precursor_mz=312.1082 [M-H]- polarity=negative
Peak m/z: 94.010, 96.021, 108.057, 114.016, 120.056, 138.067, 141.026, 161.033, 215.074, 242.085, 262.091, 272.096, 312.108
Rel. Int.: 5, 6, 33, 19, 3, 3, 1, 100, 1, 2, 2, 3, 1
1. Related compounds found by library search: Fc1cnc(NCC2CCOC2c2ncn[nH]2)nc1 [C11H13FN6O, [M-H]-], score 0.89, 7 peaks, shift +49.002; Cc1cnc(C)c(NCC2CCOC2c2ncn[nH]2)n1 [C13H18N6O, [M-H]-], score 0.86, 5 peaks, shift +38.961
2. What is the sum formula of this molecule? C13H14F3N5O
3. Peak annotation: 161.033 C6H4F3N2-; 108.057 C5H6N3-; 96.021 C3H2N3O-
4. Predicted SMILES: FC(F)(F)c1ccc(NCC2CCOC2c2ncn[nH]2)nc1
5. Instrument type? Bruker timsTOF Pro 2
6. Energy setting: 40 eV
7. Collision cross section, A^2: 168.2
